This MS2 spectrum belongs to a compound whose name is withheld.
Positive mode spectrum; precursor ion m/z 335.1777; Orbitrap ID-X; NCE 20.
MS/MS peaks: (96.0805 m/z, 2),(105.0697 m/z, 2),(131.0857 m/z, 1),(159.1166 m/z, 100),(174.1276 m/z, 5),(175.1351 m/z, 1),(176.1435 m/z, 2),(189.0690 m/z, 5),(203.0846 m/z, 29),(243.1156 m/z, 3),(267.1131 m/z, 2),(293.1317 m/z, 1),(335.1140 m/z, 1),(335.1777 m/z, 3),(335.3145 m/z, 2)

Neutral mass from [M+H]+: 335.1777 - 1.0073 = 334.1704 Da.
Accurate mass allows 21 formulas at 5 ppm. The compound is C18H26N2O2S (-3.2 ppm, 7 rings plus double bonds).
MS2 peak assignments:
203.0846 C8H15N2O2S+, loss of C10H12
189.0690 C7H13N2O2S+, loss of C11H14
174.1276 C12H16N+, loss of C6H11NO2S
159.1166 C12H15+, loss of C6H12N2O2S
Matched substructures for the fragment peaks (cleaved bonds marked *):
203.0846 *C(C)N(*)S(=O)(=O)CC(C)(C)CC#N
189.0690 *CN(*)S(=O)(=O)CC(C)(C)CC#N
174.1276 *N1CC(c2ccccc2C)CC1C
159.1166 *CC(CC(*)C)c1ccccc1C
So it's Cc1ccccc1C1CC(C)N(S(=O)(=O)CC(C)(C)CC#N)C1, which fits C18H26N2O2S.
